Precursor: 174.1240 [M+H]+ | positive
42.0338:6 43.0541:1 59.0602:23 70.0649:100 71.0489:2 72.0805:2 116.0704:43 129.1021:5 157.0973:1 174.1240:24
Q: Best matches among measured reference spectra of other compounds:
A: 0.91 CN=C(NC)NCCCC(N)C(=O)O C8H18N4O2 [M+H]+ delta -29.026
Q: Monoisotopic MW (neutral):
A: 173.1164
Q: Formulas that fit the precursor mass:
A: C7H15N3O2 (+1.7 ppm)
Q: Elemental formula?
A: C7H15N3O2
Q: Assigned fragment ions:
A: 116.0704 C5H10NO2+; 70.0649 C4H8N+; 59.0602 C2H7N2+
Q: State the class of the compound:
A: Organic acids and derivatives > Carboxylic acids and derivatives > Amino acids, peptides, and analogues
Q: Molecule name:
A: N5-(1-Iminoethyl)ornithine
Q: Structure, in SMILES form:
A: CC(N)=NCCCC(N)C(=O)O
Q: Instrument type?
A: Orbitrap ID-X
Q: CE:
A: merged NCE 20/30/60
